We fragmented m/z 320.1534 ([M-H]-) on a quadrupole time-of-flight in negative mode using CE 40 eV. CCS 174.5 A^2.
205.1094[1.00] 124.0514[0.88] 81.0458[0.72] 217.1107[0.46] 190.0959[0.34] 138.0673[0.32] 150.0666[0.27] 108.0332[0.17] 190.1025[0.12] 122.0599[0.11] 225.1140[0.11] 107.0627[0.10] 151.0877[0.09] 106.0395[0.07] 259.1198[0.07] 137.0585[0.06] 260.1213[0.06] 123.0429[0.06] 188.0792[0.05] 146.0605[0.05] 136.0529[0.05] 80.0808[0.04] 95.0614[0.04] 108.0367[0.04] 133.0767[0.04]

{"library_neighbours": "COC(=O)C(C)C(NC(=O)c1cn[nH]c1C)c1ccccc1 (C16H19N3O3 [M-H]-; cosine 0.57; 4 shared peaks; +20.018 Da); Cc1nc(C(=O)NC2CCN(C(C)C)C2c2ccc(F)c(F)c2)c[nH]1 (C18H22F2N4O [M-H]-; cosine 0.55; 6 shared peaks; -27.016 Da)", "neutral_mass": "321.1601", "formula": "C15H20FN5O2", "rdbe": "8", "smiles": "Cc1cc(CN2CC(F)CC2CNC(=O)c2c[nH]c(C)n2)on1"}
